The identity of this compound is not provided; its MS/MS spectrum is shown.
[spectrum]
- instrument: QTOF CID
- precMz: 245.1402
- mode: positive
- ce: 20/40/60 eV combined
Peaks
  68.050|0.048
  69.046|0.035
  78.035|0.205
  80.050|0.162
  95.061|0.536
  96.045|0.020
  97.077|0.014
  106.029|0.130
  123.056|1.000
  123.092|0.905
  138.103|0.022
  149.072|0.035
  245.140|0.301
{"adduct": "[M+H]+", "neutral_mass": "244.1324", "formula": "C13H16N4O", "rdbe": "8", "groups": "amide; pyridine; pyrazole", "smiles": "c1c(C(C)NC(=O)c2cccnc2)cnn1CC"}
